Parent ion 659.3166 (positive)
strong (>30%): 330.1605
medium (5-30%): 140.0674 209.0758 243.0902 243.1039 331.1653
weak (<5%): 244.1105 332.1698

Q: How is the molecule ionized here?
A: [2M+H]+
Q: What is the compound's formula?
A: C18H20FN3O2
Q: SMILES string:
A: O=C(c1nn(-c2ccc(F)cc2)c2c1CCCC2)N1CCOCC1
Q: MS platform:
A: Bruker timsTOF Pro 2
Q: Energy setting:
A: 20/40/60 eV combined
Q: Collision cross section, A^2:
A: 240.8
